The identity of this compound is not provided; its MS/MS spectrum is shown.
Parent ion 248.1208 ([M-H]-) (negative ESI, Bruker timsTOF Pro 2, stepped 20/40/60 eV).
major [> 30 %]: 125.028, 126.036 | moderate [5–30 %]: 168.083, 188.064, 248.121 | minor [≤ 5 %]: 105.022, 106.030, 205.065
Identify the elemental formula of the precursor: C13H15FN3O-. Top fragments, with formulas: 205.065 C10H8FN3O-; 188.064 C10H7FN3-; 168.083 C9H11FNO-; 126.036 C6H5FNO-; 125.028 C6H4FNO-. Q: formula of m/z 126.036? C6H5FNO-. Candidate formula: C13H16FN3O. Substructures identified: aniline nitrogen, benzene ring, imidazole, aryl fluoride. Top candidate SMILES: CCCOc1cc(F)ccc1NCc1ncc[nH]1.
